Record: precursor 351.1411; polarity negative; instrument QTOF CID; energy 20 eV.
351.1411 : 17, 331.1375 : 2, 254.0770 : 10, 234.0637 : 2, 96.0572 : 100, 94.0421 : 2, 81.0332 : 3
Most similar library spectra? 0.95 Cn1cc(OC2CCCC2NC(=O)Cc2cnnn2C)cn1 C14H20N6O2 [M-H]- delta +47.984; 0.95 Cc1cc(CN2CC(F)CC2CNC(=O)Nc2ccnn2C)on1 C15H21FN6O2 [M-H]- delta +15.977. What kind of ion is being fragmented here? [M-H]-. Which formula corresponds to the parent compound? C15H21FN6OS. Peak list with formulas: 254.0770 C11H13FN3OS-, 96.0572 C4H6N3-. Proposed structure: Cc1nc(CN2CC(F)CC2CNC(=O)Nc2ccnn2C)cs1.
